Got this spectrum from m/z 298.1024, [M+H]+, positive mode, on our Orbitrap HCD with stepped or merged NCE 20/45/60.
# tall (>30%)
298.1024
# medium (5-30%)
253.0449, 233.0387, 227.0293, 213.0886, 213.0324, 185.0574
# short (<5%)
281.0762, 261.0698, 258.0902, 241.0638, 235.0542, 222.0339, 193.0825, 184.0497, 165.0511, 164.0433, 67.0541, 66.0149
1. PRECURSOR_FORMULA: C13H14F6N+
2. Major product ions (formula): 253.0449 C11H7F6+; 233.0387 C11H6F5+; 227.0293 C9H5F6+; 213.0886 C12H12F3+; 213.0324 C11H5F4+
3. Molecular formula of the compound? C13H13F6N
4. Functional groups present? secondary amine; benzene ring; piperidine; trifluoromethyl
5. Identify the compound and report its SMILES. FC(F)(F)c1cc(C2CCCCN2)cc(C(F)(F)F)c1
6. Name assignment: (2S)-2-[3,5-bis(trifluoromethyl)phenyl]piperidine
